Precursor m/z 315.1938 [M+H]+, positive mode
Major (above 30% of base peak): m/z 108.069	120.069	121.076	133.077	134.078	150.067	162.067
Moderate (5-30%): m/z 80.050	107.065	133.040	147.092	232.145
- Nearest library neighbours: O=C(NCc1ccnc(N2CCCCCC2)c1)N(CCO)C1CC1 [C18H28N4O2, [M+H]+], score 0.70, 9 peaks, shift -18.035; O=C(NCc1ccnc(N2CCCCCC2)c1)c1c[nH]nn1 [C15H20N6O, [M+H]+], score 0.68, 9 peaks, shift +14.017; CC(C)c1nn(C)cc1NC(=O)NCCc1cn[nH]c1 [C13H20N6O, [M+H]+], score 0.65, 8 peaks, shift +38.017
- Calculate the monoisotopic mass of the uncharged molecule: 314.1855
- Candidate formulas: C16H22N6O (+3.2 ppm), C16H30N2S2 (+4.7 ppm), C11H22F4N6 (+7.4 ppm); 22 CHNOPSFCl formulas within 10 ppm
- Proposed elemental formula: C16H22N6O
- Best-matching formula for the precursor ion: C16H23N6O+
- Product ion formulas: 162.067 C8H8N3O+, 133.077 C8H9N2+, 108.069 C6H8N2+
- SMILES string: Cc1n[nH]nc1C(=O)NCc1ccnc(N2CCCCCC2)c1
- Identify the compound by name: N-{[2-(azepan-1-yl)pyridin-4-yl]methyl}-5-methyl-2H-1,2,3-triazole-4-carboxamide
- Which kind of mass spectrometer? Bruker timsTOF Pro 2
- Energy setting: 60 eV
- Collision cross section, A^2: 179.9
